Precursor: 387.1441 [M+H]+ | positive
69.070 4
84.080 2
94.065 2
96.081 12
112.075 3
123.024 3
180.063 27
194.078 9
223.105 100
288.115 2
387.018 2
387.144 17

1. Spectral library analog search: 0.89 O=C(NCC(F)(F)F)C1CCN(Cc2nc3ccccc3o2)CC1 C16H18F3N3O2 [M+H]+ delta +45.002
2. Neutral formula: C17H18F4N4O2
3. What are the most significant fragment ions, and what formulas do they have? 223.105 C9H14F3N2O+; 194.078 C8H11F3NO+; 180.063 C7H9F3NO+; 112.075 C6H10NO+; 96.081 C6H10N+; 69.070 C5H9+
4. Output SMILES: FC(F)(F)CNC(=O)C1CCN(Cc2noc(-c3ccc(F)cc3)n2)CC1
5. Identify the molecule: 1-{[5-(4-fluorophenyl)-1,2,4-oxadiazol-3-yl]methyl}-N-(2,2,2-trifluoroethyl)piperidine-4-carboxamide
6. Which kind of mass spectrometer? Orbitrap ID-X
7. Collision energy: merged NCE 20/30/60
